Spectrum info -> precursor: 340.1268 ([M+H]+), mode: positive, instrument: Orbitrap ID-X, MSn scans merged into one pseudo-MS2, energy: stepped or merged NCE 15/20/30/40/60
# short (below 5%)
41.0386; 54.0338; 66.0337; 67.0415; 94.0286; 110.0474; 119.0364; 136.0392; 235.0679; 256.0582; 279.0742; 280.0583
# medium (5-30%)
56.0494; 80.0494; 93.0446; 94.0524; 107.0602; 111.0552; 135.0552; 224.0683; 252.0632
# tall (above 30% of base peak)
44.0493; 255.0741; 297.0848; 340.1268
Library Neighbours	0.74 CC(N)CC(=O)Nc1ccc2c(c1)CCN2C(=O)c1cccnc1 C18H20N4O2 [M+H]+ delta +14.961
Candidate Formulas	C11H22N3O7P (0.0 ppm), C16H16F3N3O2 (+0.2 ppm), C8H18ClF4N7O (-0.7 ppm), C10H18FN5O7 (+1.5 ppm), C13H17F4N3O3 (-3.2 ppm); 33 CHNOPSFCl formulas within 5 ppm
Formula	C16H16F3N3O2
Fragments	297.0848 C14H12F3N2O2+; 255.0741 C12H10F3N2O+; 44.0493 C2H6N+
Smiles	CC(N)CC(=O)Nc1ccc(Oc2ccc(C(F)(F)F)cc2)nc1
